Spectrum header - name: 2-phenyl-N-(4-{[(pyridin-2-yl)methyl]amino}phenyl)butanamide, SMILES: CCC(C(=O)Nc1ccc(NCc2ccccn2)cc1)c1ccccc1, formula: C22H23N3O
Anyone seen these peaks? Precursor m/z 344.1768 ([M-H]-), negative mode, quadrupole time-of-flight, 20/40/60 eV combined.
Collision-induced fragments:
[
133.040 , 301
224.083 , 744
252.127 , 420
344.176 , 999
]
